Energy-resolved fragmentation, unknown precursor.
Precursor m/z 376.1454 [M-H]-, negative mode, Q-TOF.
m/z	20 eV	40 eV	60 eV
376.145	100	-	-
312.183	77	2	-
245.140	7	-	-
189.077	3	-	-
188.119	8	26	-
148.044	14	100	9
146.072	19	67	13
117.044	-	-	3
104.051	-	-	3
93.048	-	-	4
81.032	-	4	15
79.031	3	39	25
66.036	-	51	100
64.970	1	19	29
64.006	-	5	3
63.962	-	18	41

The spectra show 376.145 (C17H22N5O3S-) as the strongest signal at low energy, with 66.036 (C4H4N-) taking its place at high energy.
Q: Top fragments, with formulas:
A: 148.044 C5H10NO2S-, 146.072 C8H8N3-, 79.031 C4H3N2-, 66.036 C4H4N-, 64.970 HO2S-, 63.962 O2S-
Q: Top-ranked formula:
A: C17H23N5O3S
Q: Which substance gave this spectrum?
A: N-cyclopentyl-1-[1-methyl-5-(1H-pyrrol-1-yl)-1H-pyrazole-4-carbonyl]azetidine-3-sulfonamide
Q: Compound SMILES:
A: Cn1ncc(C(=O)N2CC(S(=O)(=O)NC3CCCC3)C2)c1-n1cccc1
